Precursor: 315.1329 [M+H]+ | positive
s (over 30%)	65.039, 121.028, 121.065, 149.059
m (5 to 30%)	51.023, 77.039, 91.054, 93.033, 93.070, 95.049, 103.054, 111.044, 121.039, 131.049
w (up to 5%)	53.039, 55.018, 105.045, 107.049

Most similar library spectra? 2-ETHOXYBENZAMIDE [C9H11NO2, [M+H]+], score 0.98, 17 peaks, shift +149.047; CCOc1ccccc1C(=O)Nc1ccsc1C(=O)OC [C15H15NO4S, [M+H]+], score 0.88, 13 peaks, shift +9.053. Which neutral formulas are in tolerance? C12H27ClN2OS2 (+0.9 ppm), C7H20Cl2N10 (+2.2 ppm), C17H18N2O4 (-3.3 ppm), C8H20FN6O4P (-3.6 ppm), C17H24ClFS (-4.8 ppm); 23 CHNOPSFCl formulas within 5 ppm. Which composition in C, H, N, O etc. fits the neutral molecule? C17H18N2O4. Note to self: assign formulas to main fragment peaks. 149.059 C9H9O2+, 121.065 C8H9O+, 65.039 C5H5+. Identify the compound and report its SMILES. CCOc1ccccc1C(=O)NN1C(=O)C2CC=CCC2C1=O. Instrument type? Orbitrap ID-X, MSn scans merged into one pseudo-MS2. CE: merged NCE 15/20/40/60.
